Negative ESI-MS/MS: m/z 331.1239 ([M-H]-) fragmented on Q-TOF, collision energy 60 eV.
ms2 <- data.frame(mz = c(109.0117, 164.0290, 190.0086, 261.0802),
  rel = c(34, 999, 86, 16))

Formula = C16H20N4O2S
Name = 1-butanoyl-N-[3-(thiophen-2-yl)-1H-pyrazol-5-yl]pyrrolidine-2-carboxamide
Smiles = CCCC(=O)N1CCCC1C(=O)Nc1cc(-c2cccs2)n[nH]1
